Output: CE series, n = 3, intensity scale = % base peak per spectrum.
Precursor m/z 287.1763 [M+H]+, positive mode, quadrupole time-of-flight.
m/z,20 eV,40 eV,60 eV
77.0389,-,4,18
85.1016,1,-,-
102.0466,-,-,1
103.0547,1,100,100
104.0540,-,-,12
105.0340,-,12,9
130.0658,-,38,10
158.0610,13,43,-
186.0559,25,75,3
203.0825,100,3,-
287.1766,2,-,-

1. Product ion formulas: 203.0825 C11H11N2O2+, 186.0559 C11H8NO2+, 158.0610 C10H8NO+, 130.0658 C9H8N+, 77.0389 C6H5+
2. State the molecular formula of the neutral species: C17H22N2O2
3. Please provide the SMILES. c1oc(-c2ccccc2)nc1CC(=O)NC(C)(CC)CC
4. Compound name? N-(3-methylpentan-3-yl)-2-(2-phenyl-1,3-oxazol-4-yl)acetamide
